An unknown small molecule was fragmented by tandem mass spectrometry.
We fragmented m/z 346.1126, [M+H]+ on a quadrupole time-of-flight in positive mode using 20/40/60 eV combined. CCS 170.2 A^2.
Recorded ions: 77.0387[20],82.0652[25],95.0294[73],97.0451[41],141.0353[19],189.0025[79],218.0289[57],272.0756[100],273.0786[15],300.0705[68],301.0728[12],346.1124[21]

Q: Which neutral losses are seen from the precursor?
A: C2H6O (ethanol) to 300.0705, C3H6O2 (C3H6O2 (methyl acetate or propionic acid)) to 272.0756
Q: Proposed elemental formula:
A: C15H20FNO5S
Q: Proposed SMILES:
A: c1(OC)ccc(F)cc1S(=O)(=O)N1CCC(C(=O)OCC)CC1
